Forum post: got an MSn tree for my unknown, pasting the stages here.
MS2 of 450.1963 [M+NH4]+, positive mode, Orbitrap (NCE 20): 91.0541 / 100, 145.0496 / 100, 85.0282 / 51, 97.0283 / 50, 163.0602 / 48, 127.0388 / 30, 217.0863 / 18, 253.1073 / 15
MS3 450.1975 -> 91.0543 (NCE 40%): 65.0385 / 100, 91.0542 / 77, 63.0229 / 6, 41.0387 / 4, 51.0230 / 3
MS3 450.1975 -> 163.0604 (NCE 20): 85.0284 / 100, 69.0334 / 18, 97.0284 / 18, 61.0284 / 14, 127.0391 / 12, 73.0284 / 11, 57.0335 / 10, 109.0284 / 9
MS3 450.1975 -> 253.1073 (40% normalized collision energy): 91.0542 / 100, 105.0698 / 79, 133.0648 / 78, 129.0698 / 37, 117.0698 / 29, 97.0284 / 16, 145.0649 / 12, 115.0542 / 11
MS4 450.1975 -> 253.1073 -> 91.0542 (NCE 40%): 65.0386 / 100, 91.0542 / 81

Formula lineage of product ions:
C19H32NO11+ -(C12H25NO11)-> C7H7+
C19H32NO11+ -(C13H21NO6)-> C6H11O5+
C19H32NO11+ -(C6H15NO6)-> C13H17O5+ -(C6H10O5)-> C7H7+
1. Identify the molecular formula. C19H28O11
2. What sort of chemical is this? Organic oxygen compounds > Organooxygen compounds > Carbohydrates and carbohydrate conjugates
3. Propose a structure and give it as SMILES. OCC1OC(OCC2OC(OCc3ccccc3)C(O)C(O)C2O)C(O)C(O)C1O
4. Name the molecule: Benzyl gentiobioside
